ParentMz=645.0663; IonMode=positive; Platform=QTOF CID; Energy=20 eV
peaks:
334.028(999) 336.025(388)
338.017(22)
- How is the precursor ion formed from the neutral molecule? [2M+Na]+
- Which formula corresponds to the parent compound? C14H14ClNO3S
- In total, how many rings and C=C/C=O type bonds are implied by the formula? 8
